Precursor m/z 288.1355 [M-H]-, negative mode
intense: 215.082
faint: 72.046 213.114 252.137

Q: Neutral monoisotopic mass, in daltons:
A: 289.1426
Q: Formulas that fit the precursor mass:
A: C15H19N3O3 (+0.5 ppm), C9H20N7O2P (+4.0 ppm), C10H19F4N3O2 (+5.0 ppm); 20 CHNOPSFCl formulas within 10 ppm
Q: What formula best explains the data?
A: C15H19N3O3
Q: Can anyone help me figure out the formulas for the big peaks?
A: 215.082 C12H11N2O2-; 72.046 C3H6NO-
Q: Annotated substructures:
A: amide, alcohol, pyridine, piperidine, furan
Q: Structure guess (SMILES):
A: CNC(=O)CC1(O)CCCN(c2nccc3occc23)C1
Q: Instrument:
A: Bruker timsTOF Pro 2
Q: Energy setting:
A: 20 eV
Q: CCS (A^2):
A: 165.4
